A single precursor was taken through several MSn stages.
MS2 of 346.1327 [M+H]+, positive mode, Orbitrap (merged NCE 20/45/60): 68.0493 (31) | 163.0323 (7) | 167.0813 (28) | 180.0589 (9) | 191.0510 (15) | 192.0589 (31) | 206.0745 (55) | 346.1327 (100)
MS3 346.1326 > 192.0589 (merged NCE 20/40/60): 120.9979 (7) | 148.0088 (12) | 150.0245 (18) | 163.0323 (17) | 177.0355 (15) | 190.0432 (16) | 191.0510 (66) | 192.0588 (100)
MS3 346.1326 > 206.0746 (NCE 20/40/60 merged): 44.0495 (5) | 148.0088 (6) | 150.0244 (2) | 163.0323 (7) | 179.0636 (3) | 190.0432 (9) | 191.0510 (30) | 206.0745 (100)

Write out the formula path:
C16H20N5O2S+ -(C7H10N2O2)-> C9H10N3S+
C16H20N5O2S+ -(C6H8N2O2)-> C10H12N3S+
formula: C16H19N5O2S
smiles: CCc1cc2c(N3CCN4C(=O)N(CC)C(=O)C4C3)ncnc2s1
